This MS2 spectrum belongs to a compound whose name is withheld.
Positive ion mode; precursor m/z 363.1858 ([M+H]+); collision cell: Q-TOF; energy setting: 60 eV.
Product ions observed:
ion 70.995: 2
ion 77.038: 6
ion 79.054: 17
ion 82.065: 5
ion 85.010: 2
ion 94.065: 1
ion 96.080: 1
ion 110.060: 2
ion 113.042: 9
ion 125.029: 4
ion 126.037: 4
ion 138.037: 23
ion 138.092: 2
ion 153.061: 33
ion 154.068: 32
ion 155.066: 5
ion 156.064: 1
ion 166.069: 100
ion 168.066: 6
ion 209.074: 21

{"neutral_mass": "362.1776", "precursor_ion": "C18H27N4O2S+", "fragments": "209.074 C10H13N2OS+; 166.069 C9H12NS+; 154.068 C8H12NS+; 153.061 C8H11NS+; 138.037 C7H8NS+; 82.065 C5H8N+; 79.054 C6H7+; 77.038 C6H5+", "formula": "C18H26N4O2S", "rdbe": "8", "groups": "lactam, urea, thiazole", "smiles": "O=C1CCC(NC(=O)NCCc2nc3c(s2)CCCC3)C2(CCC2)N1"}
